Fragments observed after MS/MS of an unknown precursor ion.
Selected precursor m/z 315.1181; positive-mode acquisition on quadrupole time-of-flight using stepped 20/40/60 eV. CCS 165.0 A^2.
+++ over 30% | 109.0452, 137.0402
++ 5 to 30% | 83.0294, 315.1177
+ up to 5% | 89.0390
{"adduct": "[M+H]+", "neutral_mass": "314.1100", "precursor_ion": "C14H20FN2O3S+", "fragments": "137.0402 C8H6FO+; 109.0452 C7H6F+", "diagnostic_ions": "109.0452 = fluorobenzyl", "formula": "C14H19FN2O3S", "rdbe": "6", "groups": "amide, sulfonamide, benzene ring, piperazine, aryl fluoride", "smiles": "Cc1ccc(F)c(C(=O)N2CCN(S(C)(=O)=O)C(C)C2)c1"}
